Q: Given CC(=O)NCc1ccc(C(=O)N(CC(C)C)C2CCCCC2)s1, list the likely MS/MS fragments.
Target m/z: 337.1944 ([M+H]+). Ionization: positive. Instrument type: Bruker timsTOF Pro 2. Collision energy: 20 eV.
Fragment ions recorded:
above 30% of base peak: 184.0795 [C9H14NOS+],196.0800 [C10H14NOS+],266.1580 [C15H24NOS+],278.1582 [C16H24NOS+],337.1957 [C18H29N2O2S+]
5-30%: 97.0111 [C5H5S+],154.1595 [C10H20N+],182.0275 [C8H8NO2S+],250.1629 [C15H24NS+],255.1167 [C12H19N2O2S+]
below 5%: 181.0433 [C8H9N2OS+]
